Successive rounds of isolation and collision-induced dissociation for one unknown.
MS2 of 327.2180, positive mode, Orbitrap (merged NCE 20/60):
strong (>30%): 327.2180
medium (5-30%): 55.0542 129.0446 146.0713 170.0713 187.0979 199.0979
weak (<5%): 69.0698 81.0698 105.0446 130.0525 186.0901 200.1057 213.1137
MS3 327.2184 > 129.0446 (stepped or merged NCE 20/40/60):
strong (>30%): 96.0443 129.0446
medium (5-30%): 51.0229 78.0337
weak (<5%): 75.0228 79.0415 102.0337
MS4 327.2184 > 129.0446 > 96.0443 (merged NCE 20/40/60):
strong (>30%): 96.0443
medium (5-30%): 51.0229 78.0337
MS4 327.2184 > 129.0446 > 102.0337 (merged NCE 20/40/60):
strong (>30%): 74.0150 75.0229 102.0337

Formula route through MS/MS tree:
C19H27N4O+ -(C11H22N2O)-> C8H5N2+ -(CHN)-> C7H4N+
adduct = [M+H]+
formula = C19H26N4O
smiles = Cc1nc(NCCC2CC(C)OC(C)C2)cc(-c2ccccn2)n1
